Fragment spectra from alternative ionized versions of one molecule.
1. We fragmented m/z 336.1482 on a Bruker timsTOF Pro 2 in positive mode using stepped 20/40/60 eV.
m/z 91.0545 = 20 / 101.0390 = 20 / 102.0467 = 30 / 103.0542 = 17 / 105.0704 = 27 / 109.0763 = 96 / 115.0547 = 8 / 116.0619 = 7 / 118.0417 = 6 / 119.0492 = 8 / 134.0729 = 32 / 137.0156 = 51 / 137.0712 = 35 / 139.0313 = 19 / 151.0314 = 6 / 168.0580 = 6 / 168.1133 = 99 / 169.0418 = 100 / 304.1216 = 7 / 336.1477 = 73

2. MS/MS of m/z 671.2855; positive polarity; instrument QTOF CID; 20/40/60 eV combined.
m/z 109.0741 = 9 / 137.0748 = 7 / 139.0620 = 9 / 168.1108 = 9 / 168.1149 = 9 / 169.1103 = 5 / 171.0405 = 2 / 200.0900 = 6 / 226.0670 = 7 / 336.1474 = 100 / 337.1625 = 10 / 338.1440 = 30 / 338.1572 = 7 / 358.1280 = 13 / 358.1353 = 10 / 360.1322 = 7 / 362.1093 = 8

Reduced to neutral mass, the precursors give 335.1409 from 336.1482 as [M+H]+, 335.1391 from 671.2855 as [2M+H]+.
Give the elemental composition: C17H22ClN3O2
Major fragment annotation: from the [2M+H]+ precursor, 336.1474 C17H23ClN3O2+; 168.1149 C8H14N3O+; 109.0741 C6H9N2+
Output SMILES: COCC(c1ccc(Cl)cc1)N(C)C(=O)Cc1c(C)n[nH]c1C
